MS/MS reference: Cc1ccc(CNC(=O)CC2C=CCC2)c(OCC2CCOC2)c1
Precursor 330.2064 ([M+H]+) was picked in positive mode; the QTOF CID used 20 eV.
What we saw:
BEGIN PEAKS
187.1124=100% <C13H15O+>
205.1230=83% <C13H17O2+>
135.0811=52% <C9H11O+>
161.0966=46% <C11H13O+>
83.0493=20% <C5H7O+>
159.0812=15% <C11H11O+>
330.2076=11% <C20H28NO3+>
159.1177=7% <C12H15+>
END PEAKS
Ion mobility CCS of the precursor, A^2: 180.2
